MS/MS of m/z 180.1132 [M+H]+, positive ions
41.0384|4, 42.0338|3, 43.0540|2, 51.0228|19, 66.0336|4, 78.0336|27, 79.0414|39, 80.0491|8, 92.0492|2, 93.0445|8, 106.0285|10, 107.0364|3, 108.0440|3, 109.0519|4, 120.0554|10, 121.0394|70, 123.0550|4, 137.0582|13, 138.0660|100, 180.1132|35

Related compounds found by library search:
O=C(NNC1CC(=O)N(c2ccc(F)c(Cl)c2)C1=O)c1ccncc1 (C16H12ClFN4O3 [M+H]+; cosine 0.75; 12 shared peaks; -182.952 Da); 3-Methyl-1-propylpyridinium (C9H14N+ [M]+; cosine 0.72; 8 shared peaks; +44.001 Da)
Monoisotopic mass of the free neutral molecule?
179.1059
Formulas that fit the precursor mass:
C9H13N3O (+0.3 ppm)
Predicted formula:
C9H13N3O
What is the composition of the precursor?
C9H14N3O+
What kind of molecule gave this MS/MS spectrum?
Pyridinecarboxylic acids and derivatives
Name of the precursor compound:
iproniazid
Canonical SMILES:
N(NC(=O)c1ccncc1)C(C)C
Instrument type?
Orbitrap ID-X, MSn scans merged into one pseudo-MS2
Collision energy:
stepped or merged NCE 20/30/40/60
